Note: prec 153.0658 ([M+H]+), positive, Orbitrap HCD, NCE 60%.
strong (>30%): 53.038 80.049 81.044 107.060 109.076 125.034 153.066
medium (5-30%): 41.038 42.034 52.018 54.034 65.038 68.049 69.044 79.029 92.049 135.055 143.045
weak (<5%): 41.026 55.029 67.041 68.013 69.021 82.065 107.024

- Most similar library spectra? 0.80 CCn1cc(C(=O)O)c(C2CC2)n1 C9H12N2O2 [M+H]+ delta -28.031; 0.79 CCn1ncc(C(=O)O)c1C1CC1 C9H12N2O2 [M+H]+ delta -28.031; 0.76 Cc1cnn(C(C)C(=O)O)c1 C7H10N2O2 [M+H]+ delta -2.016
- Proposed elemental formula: C7H8N2O2
- Peak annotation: 125.034 C5H5N2O2+; 109.076 C6H9N2+; 107.060 C6H7N2+; 92.049 C6H6N+; 81.044 C4H5N2+
- Top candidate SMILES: O=C(O)c1cnc2n1CCC2
